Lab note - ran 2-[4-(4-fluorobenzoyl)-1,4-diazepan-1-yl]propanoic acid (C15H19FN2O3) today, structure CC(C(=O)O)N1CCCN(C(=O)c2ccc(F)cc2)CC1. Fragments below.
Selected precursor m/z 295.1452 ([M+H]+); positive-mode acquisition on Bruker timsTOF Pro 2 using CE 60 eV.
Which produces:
95.0300 = 1.000 C6H4F+, 123.0259 = 0.580 C7H4FO+, 75.0235 = 0.131, 74.0159 = 0.071, 113.0404 = 0.020
Collision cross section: 164.7
